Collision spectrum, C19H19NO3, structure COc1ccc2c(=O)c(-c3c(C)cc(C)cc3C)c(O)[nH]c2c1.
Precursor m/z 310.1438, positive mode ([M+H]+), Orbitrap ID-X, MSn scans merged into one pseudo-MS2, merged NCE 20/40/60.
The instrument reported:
BIG PEAKS, 30-100%: 310.1438
MID-SIZE PEAKS, 5-30%: 234.0914, 249.1149, 262.0862, 267.1255, 277.1099
SMALL PEAKS, 0-5%: 150.0549, 162.0549, 191.0729, 204.0656, 206.0965, 219.0680, 233.0836, 248.1071, 276.1021, 292.1334, 295.1207
